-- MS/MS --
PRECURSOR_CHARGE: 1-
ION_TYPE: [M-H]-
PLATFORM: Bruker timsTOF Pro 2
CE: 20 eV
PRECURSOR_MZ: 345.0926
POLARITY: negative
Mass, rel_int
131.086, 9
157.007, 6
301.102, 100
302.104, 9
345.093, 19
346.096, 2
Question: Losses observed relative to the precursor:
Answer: CO2 (carbon dioxide) to 301.102
Question: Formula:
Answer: C17H18N2O4S
Question: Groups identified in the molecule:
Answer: carboxylic acid, sulfonamide, benzene ring, pyridine, pyrrolidine
Question: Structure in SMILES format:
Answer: Cc1cccc(C2CN(S(=O)(=O)c3cccnc3)CC2C(=O)O)c1
